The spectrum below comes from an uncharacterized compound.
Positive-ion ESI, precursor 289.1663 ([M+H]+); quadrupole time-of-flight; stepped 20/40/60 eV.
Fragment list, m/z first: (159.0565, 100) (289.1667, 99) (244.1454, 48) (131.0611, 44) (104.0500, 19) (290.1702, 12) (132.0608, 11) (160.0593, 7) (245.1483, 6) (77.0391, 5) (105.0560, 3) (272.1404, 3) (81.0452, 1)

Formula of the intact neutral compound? C15H20N4O2
Which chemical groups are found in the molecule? amide; pyridine; imidazole
Any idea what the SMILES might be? Cc1c(C(=O)NC(C(N)=O)C(C)(C)C)ccc2cncn12
